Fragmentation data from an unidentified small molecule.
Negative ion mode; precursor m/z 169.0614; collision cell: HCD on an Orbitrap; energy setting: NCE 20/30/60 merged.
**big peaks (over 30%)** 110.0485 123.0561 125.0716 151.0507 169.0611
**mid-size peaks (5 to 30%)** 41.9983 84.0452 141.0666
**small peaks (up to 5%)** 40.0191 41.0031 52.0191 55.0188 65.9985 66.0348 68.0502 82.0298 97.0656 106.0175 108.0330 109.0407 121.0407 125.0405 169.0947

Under [M-H]-, neutral M equals 169.0614 + 1.0073 = 170.0687 Da.
Q: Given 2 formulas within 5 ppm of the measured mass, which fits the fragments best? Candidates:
C5H12F2N2S -1.5 ppm, 1%
C7H10N2O3 -2.7 ppm, 100%
Peak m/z 151.0507 is consistent with C7H7N2O2-, a subformula of C7H10N2O3 but not of C5H12F2N2S.
Best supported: C7H10N2O3, mass error -2.7 ppm, RDBE 4.
Sub-formulas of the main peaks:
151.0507 C7H7N2O2-, loss of water (H2O)
125.0716 C6H9N2O-, loss of carbon dioxide (CO2)
123.0561 C6H7N2O-, loss of formic acid (or H2O + CO) (CH2O2)
110.0485 C5H6N2O-, loss of C2H3O2
84.0452 C4H6NO-, loss of C3H3NO2
It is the C7H10N2O3 compound drawn as CC1=NN(C)C(=O)C1CC(=O)O.
